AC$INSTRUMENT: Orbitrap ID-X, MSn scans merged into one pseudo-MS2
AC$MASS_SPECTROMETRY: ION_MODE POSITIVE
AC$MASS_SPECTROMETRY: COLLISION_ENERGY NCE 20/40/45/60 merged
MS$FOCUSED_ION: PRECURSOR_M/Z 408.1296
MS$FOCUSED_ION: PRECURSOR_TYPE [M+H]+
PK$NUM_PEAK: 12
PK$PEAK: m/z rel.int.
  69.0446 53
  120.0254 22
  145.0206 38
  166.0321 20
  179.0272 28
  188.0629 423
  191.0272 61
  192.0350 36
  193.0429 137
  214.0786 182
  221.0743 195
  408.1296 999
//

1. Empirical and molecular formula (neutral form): C18H19F2N5O2S
2. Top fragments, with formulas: 221.0743 C11H13N2OS+; 214.0786 C9H10F2N3O+; 193.0429 C9H9N2OS+; 191.0272 C9H7N2OS+; 188.0629 C7H8F2N3O+
3. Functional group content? benzene ring; piperazine; thiazole; pyrimidine
4. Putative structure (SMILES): CCOc1cccc2sc(N3CCN(c4nc(C(F)F)cc(=O)[nH]4)CC3)nc12
